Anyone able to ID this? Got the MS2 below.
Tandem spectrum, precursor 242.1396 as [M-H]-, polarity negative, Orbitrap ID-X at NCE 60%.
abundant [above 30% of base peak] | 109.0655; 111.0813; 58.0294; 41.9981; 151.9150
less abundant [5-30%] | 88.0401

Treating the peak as [M-H]- leaves a neutral of 242.1396 + 1.0073 = 243.1469 Da.
Even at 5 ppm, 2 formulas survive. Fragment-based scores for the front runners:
C12H21NO4 -0.7 ppm, 89%
C13H22FNS +4.8 ppm, 0%
Annotation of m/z 109.0655 as C7H9O- requires C12H21NO4; C13H22FNS cannot supply it.
C12H21NO4 explains the most fragment signal, so it is taken as the formula (-0.7 ppm, 3 rings plus double bonds).
Assign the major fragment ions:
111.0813 C7H11O-, loss of C5H9NO3
109.0655 C7H9O-, loss of C5H11NO3
58.0294 C2H4NO-, loss of C10H16O3
41.9981 CNO-, loss of C11H20O3; cyanate
Fragment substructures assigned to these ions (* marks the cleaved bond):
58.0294 *NC(C)=O
Which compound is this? 8-acetamido-2-methyl-7-oxononanoic acid, C12H21NO4, SMILES CC(=O)NC(C)C(=O)CCCCC(C)C(=O)O.
